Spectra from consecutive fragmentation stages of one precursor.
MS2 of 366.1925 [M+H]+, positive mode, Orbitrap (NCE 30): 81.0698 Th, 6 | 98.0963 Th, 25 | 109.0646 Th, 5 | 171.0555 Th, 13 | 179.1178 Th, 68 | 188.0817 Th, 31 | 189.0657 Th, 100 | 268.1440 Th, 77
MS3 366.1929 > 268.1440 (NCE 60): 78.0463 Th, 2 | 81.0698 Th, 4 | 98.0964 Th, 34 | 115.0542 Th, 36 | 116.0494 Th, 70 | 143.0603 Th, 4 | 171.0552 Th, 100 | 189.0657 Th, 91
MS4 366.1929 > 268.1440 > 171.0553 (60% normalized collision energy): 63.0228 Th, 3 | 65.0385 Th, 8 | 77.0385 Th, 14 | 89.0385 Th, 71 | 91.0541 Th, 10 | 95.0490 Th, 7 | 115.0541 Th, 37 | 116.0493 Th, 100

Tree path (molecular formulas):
C20H24N5O2+ -(C4H6N2O)-> C16H18N3O+ -(C6H11N)-> C10H7N2O+
Elemental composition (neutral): C20H23N5O2. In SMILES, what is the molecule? CCc1noc(C2(NC(=O)c3cc(-c4ccccc4)n[nH]3)CCCCC2)n1. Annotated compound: N-[1-(3-ETHYL-1,2,4-OXADIAZOL-5-YL)CYCLOHEXYL]-3-PHENYL-1H-PYRAZOLE-5-CARBOXAMIDE.
